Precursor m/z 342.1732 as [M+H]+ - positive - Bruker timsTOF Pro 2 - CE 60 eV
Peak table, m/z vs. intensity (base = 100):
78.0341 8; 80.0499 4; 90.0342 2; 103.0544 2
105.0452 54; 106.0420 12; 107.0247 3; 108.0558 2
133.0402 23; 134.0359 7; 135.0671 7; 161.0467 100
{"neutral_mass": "341.1652", "precursor_ion": "C18H21FN5O+", "fragments": "161.0467 C7H5N4O+; 135.0671 C6H7N4+", "formula": "C18H20FN5O", "rdbe": "11", "groups": "urea; benzene ring; pyridine; pyrazole; aryl fluoride", "smiles": "CC(C)n1ncc2cc(NC(=O)NCCc3ccccc3F)cnc21"}
